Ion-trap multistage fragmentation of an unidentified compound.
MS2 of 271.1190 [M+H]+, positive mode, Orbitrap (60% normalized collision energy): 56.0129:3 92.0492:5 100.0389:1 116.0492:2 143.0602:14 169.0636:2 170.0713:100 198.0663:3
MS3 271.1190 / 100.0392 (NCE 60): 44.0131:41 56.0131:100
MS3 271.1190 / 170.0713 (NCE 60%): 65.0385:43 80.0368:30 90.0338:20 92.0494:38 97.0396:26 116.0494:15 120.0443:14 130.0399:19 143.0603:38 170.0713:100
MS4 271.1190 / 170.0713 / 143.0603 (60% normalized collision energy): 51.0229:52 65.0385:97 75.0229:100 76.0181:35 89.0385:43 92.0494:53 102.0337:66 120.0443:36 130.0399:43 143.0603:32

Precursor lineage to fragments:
C14H15N4O2+, minus C10H9N3 gives C4H6NO2+
C14H15N4O2+, minus C4H7NO2 gives C10H8N3+, minus CHN gives C9H7N2+
Molecular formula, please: C14H14N4O2
Structural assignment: O=C(c1cccc(Nc2ncccn2)c1)N1CC(O)C1
